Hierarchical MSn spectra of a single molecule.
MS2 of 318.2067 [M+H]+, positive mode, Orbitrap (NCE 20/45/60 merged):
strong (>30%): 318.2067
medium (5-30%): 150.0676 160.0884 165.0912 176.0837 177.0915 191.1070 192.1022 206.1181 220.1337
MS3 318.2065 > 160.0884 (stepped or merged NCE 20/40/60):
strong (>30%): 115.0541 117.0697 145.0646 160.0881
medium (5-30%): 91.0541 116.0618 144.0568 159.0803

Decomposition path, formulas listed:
C19H28NO3+ -(C8H16NO2)-> C11H12O+
Formula: C19H27NO3
Smiles: C1(=O)CC2c3cc(OC)c(OC)cc3CCN2CC1CC(C)C
